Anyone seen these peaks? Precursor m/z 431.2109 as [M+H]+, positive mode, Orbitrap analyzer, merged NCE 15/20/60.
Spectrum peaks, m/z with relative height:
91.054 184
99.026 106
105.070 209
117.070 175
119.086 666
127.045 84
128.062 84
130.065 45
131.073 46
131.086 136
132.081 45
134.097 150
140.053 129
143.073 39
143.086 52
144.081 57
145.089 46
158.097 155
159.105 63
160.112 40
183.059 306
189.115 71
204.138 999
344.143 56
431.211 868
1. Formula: C22H30N4O3S
2. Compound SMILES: Cc1ccc(C(CN2CCOCC2)NC(=O)C(=O)NCCc2sc(C)nc2C)cc1
